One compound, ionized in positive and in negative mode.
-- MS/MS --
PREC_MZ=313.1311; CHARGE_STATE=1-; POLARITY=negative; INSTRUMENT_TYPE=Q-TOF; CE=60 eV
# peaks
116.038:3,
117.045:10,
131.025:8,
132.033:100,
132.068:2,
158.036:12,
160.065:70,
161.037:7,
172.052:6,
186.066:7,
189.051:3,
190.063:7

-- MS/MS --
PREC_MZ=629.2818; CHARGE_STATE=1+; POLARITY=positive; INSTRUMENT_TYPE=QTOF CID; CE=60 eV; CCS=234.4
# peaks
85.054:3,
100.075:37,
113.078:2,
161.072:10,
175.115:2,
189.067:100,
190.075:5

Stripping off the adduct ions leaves 314.1384 from 313.1311 as [M-H]-, 314.1373 from 629.2818 as [2M+H]+.
Formula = C16H18N4O3
Fragments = from the [2M+H]+ precursor, 189.067 C10H9N2O2+; 161.072 C9H9N2O+; 100.075 C5H10NO+; 85.054 C4H7NO+
Smiles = CCn1c(=O)[nH]c2ccc(C(=O)N3CC(=O)N(C)C4CC43)cc21
